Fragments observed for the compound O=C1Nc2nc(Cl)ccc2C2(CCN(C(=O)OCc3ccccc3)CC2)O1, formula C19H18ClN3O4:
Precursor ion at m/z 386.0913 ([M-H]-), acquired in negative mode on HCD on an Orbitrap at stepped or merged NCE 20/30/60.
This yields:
intense (>30%): [117.008 / 152.985 / 386.089]
moderate (5-30%): [41.998 [CNO-] / 143.060]
faint (<5%): [89.014 / 191.036]
